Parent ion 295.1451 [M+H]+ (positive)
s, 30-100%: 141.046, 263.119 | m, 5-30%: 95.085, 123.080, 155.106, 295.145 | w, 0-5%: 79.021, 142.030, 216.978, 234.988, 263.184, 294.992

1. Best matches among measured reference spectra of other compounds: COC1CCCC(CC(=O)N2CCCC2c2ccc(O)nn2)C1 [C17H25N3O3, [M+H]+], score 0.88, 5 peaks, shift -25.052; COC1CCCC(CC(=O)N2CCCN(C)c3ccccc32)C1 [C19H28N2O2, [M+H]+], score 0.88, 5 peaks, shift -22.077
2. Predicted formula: C15H19FN2O3
3. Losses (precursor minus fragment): CH4O (methanol) to 263.119
4. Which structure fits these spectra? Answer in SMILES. N(C(=O)c1ccc(F)cn1)C1(C)CCCCC1C(=O)OC
5. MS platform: Orbitrap ID-X
6. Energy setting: NCE 15
